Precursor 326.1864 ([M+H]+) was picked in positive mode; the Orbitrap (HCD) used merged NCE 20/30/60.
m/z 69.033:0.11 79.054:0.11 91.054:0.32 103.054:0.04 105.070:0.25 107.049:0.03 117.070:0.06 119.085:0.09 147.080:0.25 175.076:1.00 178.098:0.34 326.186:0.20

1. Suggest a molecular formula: C19H23N3O2
2. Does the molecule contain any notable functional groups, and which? amide; piperidine; furan; pyrazole
3. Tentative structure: O=C(c1cc(C2CC2)oc1C1CC1)N1CCCC(c2ccn[nH]2)C1
